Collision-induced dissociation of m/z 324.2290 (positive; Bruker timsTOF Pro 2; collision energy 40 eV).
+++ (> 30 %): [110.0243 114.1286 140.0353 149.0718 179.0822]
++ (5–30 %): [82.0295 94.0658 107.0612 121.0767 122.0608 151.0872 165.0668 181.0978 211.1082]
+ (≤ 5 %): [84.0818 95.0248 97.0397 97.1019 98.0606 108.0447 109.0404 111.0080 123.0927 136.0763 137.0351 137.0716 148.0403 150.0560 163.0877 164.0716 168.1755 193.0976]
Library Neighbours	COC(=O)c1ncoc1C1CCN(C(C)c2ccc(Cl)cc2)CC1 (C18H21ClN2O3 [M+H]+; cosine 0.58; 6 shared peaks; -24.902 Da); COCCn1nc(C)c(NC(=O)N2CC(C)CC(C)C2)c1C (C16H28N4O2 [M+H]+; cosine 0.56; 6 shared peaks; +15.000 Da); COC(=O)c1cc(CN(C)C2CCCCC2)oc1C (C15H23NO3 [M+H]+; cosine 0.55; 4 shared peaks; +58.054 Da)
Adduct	[M+H]+
Neutral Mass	323.2209
Formula	C17H29N3O3
Fragments	179.0822 C9H11N2O2+; 114.1286 C7H16N+; 110.0243 C5H4NO2+
Rdbe	5
Smiles	CCC1CCCN(C(C)(C)CNC(=O)c2conc2COC)C1
